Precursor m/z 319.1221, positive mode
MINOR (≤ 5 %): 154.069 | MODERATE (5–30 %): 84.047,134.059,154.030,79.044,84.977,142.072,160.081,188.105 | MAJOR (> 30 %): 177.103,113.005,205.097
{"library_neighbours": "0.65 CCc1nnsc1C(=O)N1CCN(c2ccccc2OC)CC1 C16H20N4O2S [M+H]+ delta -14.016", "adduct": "[M+H]+", "neutral_mass": "318.1150", "formula": "C15H18N4O2S", "precursor_ion": "C15H19N4O2S+", "fragments": "205.097 C11H13N2O2+, 177.103 C10H13N2O+, 134.059 C8H8NO+", "smiles": "CCc1nnsc1C(=O)N1CCN(c2ccccc2O)CC1", "instrument": "Bruker timsTOF Pro 2", "collision_energy": "stepped 20/40/60 eV", "ccs": "172.9"}
